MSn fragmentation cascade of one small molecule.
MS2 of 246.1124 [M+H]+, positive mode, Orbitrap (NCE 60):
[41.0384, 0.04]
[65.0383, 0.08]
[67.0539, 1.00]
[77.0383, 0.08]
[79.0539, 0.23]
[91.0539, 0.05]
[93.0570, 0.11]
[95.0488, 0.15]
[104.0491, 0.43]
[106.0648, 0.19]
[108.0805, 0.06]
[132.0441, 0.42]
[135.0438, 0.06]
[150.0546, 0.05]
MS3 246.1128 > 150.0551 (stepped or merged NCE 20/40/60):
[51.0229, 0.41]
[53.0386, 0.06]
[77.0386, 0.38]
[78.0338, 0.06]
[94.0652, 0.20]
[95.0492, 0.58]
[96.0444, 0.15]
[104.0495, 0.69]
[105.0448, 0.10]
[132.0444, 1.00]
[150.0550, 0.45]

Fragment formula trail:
C14H16NO3+ -(C6H8O)-> C8H8NO2+
Elemental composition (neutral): C14H15NO3
Inferred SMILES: Cc1ccc(NC(=O)C2CC=CC2)cc1C(=O)O
